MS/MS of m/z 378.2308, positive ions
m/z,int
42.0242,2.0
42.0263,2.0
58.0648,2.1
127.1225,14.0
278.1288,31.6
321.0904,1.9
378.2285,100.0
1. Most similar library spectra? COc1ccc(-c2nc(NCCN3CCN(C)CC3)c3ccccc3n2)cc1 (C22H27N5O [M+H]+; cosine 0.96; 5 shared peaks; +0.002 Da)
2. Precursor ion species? [M+H]+
3. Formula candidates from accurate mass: C18H35NO5S (-0.2 ppm), C19H31N5OS (-3.7 ppm), C16H32ClF4N3 (+3.8 ppm), C13H30F3N5O4 (-3.9 ppm); 17 CHNOPSFCl formulas within 5 ppm
4. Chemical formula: C19H31N5OS
5. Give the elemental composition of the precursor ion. C19H32N5OS+
6. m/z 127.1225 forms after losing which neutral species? C12H17N3OS
7. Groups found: tertiary amine, piperidine, piperazine, alkyne
8. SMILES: N1(c2nnc(C)s2)CCC(OCC#CCN2CCN(C(C)C)CC2)CC1
9. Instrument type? Orbitrap ID-X
10. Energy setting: NCE 20%
